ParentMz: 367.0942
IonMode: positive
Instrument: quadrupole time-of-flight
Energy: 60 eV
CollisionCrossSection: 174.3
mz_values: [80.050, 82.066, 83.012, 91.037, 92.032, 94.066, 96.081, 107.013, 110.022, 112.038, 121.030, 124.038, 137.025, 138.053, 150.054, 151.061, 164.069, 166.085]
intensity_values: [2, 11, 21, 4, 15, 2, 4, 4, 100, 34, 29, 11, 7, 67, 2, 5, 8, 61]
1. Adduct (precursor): [M+H]+
2. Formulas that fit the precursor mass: C14H17F3N2O4S (+2.2 ppm), C14H20FO8P (-2.9 ppm), C19H20ClFO2S (+3.5 ppm), C18H20FO3PS (+3.9 ppm), C13H15FN8S2 (+6.6 ppm); 151 CHNOPSFCl formulas within 10 ppm
3. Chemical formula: C14H17F3N2O4S
4. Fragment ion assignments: 166.085 C7H11F3N+, 138.053 C5H7F3N+, 112.038 C3H5F3N+, 110.022 C3H3F3N+, 92.032 C3H4F2N+
5. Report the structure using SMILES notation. O=S(=O)(NC1CCN(CC(F)(F)F)CC1)c1ccc2c(c1)OCO2
6. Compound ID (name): N-[1-(2,2,2-trifluoroethyl)piperidin-4-yl]-1,3-dioxaindane-5-sulfonamide
